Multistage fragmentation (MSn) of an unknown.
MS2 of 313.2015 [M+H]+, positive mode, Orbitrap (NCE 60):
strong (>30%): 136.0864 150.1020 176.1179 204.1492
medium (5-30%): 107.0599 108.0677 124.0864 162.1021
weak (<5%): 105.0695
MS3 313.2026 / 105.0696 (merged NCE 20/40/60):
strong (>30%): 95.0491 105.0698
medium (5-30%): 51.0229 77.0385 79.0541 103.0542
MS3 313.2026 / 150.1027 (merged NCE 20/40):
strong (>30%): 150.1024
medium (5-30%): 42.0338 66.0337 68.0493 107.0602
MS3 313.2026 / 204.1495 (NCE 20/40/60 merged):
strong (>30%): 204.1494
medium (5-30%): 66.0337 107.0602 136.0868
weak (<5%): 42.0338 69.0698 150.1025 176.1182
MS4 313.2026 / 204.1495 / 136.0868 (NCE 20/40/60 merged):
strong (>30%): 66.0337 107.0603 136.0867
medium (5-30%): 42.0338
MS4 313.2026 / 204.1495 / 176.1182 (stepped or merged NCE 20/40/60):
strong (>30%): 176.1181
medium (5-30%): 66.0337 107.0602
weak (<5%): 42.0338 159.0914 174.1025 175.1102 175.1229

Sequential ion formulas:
C18H25N4O+, minus C10H13NO gives C8H12N3+
C18H25N4O+, minus C6H7NO gives C12H18N3+, minus C5H8 gives C7H10N3+
C18H25N4O+, minus C6H7NO gives C12H18N3+, minus C2H4 gives C10H14N3+
formula: C18H24N4O
smiles: Cc1cc(N2CCC(COc3ccncc3C)CC2)nc(C)n1
name: 2,4-dimethyl-6-(4-{[(3-methylpyridin-4-yl)oxy]methyl}piperidin-1-yl)pyrimidine
